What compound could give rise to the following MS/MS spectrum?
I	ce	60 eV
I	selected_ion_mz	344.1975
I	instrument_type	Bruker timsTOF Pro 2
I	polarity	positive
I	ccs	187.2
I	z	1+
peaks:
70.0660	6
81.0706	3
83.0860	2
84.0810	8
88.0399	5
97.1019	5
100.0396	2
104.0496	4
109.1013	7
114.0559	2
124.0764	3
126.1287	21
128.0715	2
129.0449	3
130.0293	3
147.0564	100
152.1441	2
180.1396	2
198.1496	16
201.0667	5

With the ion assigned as [M+H]+, the free molecule has mass 344.1975 - 1.0073 = 343.1902.
Candidate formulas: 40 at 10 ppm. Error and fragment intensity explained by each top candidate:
C19H25N3O3 +1.8 ppm, 100%
C13H26N7O2P +4.8 ppm, 94%
C12H22FN9O2 +6.3 ppm, 94%
C15H21N9O +9.7 ppm, 94%
Since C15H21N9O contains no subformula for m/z 128.0715, and C19H25N3O3 yields C6H10NO2+, the latter is preferred.
Looks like C19H25N3O3 is the answer: fragments fit, +1.8 ppm, RDBE 9.
Observed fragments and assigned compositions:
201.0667 C11H9N2O2+, loss of C8H17NO
198.1496 C11H20NO2+, loss of C8H6N2O
147.0564 C8H7N2O+, loss of C11H19NO2
130.0293 C8H4NO+, loss of C11H22N2O2
126.1287 C8H16N+, loss of C11H10N2O3
109.1013 C8H13+, loss of C11H13N3O3
97.1019 C7H13+, loss of C12H13N3O3
84.0810 C5H10N+, loss of C14H16N2O3; tetrahydropyridinium (piperidine type)
70.0660 C4H8N+, loss of C15H18N2O3
Observed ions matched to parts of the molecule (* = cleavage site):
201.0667 *C(=O)CCn1cnc2ccccc2c1=O
198.1496 *CCC(=O)N1CCC(O)(C(C)C)CC1
147.0564 *n1cnc2ccccc2c1=O
126.1287 *N1CCC(*)(C(C)C)CC1
What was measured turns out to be C1CN(C(=O)CCn2cnc3ccccc3c2=O)CCC1(O)C(C)C, i.e. C19H25N3O3.
